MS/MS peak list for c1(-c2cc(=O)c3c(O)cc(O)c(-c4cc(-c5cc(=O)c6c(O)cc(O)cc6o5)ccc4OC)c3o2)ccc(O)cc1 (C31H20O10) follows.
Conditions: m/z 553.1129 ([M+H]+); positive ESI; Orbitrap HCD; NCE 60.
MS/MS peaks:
strong (>30%): 121.0281
medium (5-30%): 521.0869 417.0607 403.0451 401.1022 297.0761 283.0604 153.0179
